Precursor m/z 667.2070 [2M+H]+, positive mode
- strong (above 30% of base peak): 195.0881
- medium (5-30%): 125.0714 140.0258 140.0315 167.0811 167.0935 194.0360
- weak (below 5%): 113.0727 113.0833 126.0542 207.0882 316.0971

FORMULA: C15H16ClN5O2
RDBE: 10
SMILES: n1nc(NC(=O)C2CC(=O)N(c3ccc(Cl)cc3)C2)c(C)n1C
INSTRUMENT: Bruker timsTOF Pro 2
COLLISION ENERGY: 60 eV
CCS: 235.3
